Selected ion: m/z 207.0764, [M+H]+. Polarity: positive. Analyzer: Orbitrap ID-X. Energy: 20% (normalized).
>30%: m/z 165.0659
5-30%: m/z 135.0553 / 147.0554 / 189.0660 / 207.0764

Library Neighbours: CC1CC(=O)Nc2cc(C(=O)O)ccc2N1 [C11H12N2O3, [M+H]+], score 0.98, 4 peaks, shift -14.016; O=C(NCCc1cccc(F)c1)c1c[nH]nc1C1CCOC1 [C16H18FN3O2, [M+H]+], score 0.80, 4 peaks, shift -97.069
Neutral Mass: 206.0691
Candidate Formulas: C10H10N2O3 (-0.1 ppm), C8H12F2N2S (+1.0 ppm), C5H11ClN6O (+4.1 ppm)
Formula: C10H10N2O3
Precursor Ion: C10H11N2O3+
Fragments: 189.0660 C10H9N2O2+; 165.0659 C8H9N2O2+; 147.0554 C8H7N2O+; 135.0553 C7H7N2O+
Groups: carboxylic acid; lactam; aniline nitrogen; benzene ring
Smiles: O=C1CCNc2ccc(C(=O)O)cc2N1
